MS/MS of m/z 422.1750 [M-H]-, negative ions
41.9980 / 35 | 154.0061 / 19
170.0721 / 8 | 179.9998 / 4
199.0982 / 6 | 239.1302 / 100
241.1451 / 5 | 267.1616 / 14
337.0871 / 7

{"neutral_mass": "423.1826", "formula": "C23H26ClN5O", "fragments": "267.1616 C16H19N4-; 239.1302 C14H15N4-; 170.0721 C10H8N3-; 154.0061 C7H5ClNO-; 41.9980 CNO-", "diagnostic_ions": "41.9980 = cyanate", "smiles": "O=C(c1ccccc1Cl)N1CCC2(CC1)Nc1cccnc1N=C2NC1CCCC1", "name": "1-(2-CHLOROBENZOYL)-N-CYCLOPENTYL-1'H-SPIRO[PIPERIDINE-4,2'-PYRIDO[2,3-B]PYRAZIN]-3'-AMINE", "instrument": "Orbitrap ID-X", "collision_energy": "45% (normalized)"}
